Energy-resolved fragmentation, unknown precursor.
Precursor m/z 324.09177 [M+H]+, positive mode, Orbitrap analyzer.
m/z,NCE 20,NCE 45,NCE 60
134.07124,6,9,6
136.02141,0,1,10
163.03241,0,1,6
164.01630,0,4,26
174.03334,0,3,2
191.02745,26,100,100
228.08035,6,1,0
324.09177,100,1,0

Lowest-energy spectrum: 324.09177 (C16H14N5OS+) on top. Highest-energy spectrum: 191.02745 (C9H7N2OS+) on top.
{"fragments": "191.02745 C9H7N2OS+, 136.02141 C7H6NS+", "formula": "C16H13N5OS", "smiles": "Cc1cn2nc(C(=O)Nc3nc4c(C)cccc4s3)ccc2n1", "name": "2-methyl-N-(4-methyl-1,3-benzothiazol-2-yl)imidazo[1,2-b]pyridazine-6-carboxamide"}
